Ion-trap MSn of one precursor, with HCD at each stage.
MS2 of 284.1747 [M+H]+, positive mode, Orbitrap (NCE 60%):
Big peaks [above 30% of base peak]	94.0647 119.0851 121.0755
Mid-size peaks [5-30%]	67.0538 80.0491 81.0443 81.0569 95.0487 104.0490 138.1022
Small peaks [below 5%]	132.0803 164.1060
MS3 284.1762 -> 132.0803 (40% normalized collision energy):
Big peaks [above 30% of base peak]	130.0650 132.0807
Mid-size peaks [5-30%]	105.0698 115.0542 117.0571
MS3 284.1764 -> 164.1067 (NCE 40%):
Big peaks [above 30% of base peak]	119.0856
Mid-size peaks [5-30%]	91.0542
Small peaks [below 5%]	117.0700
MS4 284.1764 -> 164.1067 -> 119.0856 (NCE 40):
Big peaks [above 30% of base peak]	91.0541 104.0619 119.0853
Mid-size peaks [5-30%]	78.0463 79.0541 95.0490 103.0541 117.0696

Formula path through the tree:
C17H22N3O+ -(C8H12N2O)-> C9H10N+
C17H22N3O+ -(C7H8N2)-> C10H14NO+ -(CH3NO)-> C9H11+
1. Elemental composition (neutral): C17H21N3O
2. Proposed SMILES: CCc1cccc(CC(=O)NC2CCc3[nH]ncc3C2)c1
